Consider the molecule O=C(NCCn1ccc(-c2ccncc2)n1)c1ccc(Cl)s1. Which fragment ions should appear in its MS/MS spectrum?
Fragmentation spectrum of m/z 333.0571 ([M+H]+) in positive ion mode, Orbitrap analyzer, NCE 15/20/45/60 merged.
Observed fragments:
{91.0539, 10},{117.0570, 8},{118.0648, 19},{144.9508, 26},{146.0710, 55},{172.0868, 3},{187.9931, 11},{333.0569, 100}
